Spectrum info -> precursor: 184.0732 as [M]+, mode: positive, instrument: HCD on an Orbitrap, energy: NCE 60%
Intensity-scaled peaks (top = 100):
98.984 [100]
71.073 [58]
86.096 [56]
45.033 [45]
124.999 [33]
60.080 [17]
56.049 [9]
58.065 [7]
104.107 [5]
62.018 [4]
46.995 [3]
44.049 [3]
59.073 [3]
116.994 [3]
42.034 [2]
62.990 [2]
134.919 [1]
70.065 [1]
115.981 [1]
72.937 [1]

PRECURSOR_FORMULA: C5H15NO4P+. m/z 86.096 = C5H12N+. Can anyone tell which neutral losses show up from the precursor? H3O4P (phosphoric acid) to 86.096. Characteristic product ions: 104.107 = choline; 60.080 = protonated trimethylamine; 58.065 = dimethyliminium. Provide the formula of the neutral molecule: C5H15NO4P+. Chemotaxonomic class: Organonitrogen compounds. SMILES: C[N+](C)(C)CCOP(=O)(O)O. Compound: phosphocholine. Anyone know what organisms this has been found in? Homo sapiens, Caenorhabditis elegans.
